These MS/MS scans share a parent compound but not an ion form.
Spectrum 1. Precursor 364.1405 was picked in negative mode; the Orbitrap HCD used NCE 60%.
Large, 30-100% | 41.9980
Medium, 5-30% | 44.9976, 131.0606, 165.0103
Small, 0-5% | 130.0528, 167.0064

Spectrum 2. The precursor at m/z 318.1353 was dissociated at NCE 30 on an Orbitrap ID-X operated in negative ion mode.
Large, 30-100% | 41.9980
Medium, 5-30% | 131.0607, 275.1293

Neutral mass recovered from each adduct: 319.1423 from 364.1405 as [M+HCOO]-; 319.1426 from 318.1353 as [M-H]-.
Identify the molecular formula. C18H17N5O
Assign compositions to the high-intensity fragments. from the [M+HCOO]- precursor, 131.0606 C8H7N2-; 130.0528 C8H6N2-; 41.9980 CNO-
Annotated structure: Cc1nc2ccccc2n1Cc1nc2ccccc2n1CC(N)=O
